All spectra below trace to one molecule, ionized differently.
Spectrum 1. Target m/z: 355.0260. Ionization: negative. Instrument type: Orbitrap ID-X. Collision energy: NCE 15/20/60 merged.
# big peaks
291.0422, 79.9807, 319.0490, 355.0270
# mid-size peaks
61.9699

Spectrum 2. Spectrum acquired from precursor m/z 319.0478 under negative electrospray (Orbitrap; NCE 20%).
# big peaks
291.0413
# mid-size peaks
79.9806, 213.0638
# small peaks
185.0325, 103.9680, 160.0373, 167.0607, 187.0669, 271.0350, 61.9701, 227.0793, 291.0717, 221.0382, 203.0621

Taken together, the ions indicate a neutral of 320.0566 from 355.0260 as [M+Cl]-; 320.0551 from 319.0478 as [M-H]-.
1. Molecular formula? C11H11F3N4O2S
2. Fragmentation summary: from the [M-H]- precursor, 79.9806 H2NO2S-
3. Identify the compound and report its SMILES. S(N)(=O)(=O)CCc1cn(-c2ccccc2C(F)(F)F)nn1
